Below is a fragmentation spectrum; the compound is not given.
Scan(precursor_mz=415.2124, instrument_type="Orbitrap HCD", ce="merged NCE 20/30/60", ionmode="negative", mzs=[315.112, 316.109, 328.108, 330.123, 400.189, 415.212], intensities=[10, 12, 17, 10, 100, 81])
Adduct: [M-H]-
Formula: C25H28N4O2
Smiles: COc1ccc(NC(=O)c2ccc(-c3ccncc3)c(C)c2)cc1N1CCN(C)CC1
